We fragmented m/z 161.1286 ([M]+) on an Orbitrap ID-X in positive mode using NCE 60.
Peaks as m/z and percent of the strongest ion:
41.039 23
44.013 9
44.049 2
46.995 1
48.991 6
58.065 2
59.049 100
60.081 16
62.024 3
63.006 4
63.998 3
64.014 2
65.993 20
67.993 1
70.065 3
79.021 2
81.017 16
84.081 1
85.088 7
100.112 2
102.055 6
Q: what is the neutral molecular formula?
C7H17N2O2+
Can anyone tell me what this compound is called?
bethanechol
What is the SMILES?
CC(C[N+](C)(C)C)OC(N)=O
